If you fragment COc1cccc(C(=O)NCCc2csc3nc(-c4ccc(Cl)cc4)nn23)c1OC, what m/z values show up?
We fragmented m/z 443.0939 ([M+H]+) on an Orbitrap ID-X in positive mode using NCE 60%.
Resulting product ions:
{"peaks": [[79.054, 0.03], [85.011, 0.02], [95.049, 0.04], [109.065, 0.02], [121.028, 0.04], [122.036, 0.28], [150.031, 0.06], [165.055, 1.00], [168.042, 0.07], [262.020, 0.12]]}
